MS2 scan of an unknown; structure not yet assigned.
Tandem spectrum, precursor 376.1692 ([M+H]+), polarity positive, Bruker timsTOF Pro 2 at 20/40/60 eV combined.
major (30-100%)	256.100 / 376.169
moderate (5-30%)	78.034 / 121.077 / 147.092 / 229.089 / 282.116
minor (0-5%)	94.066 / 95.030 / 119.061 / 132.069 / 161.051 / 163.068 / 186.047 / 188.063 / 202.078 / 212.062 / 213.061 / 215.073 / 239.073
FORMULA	C20H18FN7
SMILES	Fc1ccc(-n2ncc3c(N4CCN(c5ccccn5)CC4)ncnc32)cc1
